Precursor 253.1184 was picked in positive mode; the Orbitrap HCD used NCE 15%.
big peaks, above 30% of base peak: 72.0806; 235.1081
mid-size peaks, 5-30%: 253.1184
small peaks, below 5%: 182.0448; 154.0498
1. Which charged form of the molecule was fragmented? [M+H]+
2. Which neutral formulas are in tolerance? C12H16N2O4 (+0.5 ppm), C9H17FN2O5 (-4.1 ppm), C13H12N6 (-4.8 ppm); 6 CHNOPSFCl formulas within 5 ppm
3. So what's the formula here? C12H16N2O4
4. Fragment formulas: 235.1081 C12H15N2O3+; 72.0806 C4H10N+
5. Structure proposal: Cc1nc(C(=O)N(C)CC(C)O)ccc1C(=O)O
